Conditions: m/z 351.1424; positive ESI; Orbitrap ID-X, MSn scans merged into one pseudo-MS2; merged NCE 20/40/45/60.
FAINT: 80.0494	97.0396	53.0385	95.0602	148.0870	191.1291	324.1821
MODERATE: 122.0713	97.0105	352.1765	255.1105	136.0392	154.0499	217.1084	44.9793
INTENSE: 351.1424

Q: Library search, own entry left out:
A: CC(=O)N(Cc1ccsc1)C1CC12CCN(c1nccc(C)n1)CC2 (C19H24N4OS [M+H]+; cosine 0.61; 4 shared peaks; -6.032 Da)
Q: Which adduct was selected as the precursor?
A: [M+Na]+
Q: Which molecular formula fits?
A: C17H20N4O3
Q: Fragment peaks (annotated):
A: 255.1105 C13H16N2NaO2+, 136.0392 C7H6NO2+, 80.0494 C5H6N+
Q: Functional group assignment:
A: amide, pyridine, piperidine, pyrimidine
Q: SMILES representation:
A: Cn1cccc(C(=O)N2CCC(COc3ncccn3)CC2)c1=O
